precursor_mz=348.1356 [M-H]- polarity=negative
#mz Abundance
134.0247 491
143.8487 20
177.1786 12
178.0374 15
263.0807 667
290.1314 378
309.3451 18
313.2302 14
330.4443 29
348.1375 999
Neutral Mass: 349.1426
Formula: C20H19N3O3
Fragments: 290.1314 C18H16N3O-; 263.0807 C16H11N2O2-; 134.0247 C7H4NO2-
Smiles: CCNC(=O)COc1cccc(NC(=O)c2ccc3ncccc3c2)c1
Instrument: Bruker timsTOF Pro 2
Collision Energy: 20 eV
Ccs: 206.2
